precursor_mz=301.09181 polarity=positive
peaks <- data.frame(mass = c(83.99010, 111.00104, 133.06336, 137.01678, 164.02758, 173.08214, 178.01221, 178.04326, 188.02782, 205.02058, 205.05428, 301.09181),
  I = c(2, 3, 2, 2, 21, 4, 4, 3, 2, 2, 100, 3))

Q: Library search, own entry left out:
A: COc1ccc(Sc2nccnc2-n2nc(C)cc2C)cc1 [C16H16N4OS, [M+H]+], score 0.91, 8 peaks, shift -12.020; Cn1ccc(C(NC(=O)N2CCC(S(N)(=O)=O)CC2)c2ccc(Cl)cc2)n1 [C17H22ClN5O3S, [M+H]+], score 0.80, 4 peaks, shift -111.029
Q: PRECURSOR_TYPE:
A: [M+H]+
Q: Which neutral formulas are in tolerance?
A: C9H21ClN4OS2 (0.0 ppm), C13H16O8 (+0.1 ppm), C15H13FN4S (+0.1 ppm), C16H19Cl2F (-0.8 ppm), C10H16F3N2O3P (-1.8 ppm); 23 CHNOPSFCl formulas within 5 ppm
Q: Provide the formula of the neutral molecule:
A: C15H13FN4S
Q: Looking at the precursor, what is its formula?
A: C15H14FN4S+
Q: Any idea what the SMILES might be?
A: Cc1cc(C)n(-c2nccnc2Sc2ccccc2F)n1
Q: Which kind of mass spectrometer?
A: Orbitrap ID-X
Q: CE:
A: NCE 45%
